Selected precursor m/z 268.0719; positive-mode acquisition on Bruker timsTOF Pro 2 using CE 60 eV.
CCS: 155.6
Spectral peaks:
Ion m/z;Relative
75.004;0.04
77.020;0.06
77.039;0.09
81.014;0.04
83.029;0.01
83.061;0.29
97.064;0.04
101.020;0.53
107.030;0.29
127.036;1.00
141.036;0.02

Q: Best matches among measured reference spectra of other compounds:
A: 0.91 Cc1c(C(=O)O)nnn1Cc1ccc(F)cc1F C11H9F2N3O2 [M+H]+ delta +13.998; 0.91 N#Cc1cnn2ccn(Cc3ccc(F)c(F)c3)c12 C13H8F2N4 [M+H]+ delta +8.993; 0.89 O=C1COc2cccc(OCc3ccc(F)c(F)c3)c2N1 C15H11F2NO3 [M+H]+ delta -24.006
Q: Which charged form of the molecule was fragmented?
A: [M+H]+
Q: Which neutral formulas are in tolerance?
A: C12H11F2N3S (+1.7 ppm), C12H14NO4P (-5.3 ppm), C9H9F4N3O2 (+5.7 ppm), C13H14ClNO3 (-6.0 ppm); 28 CHNOPSFCl formulas within 10 ppm
Q: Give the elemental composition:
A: C12H11F2N3S
Q: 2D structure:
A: Cc1cc(N)nc(SCc2cccc(F)c2F)n1
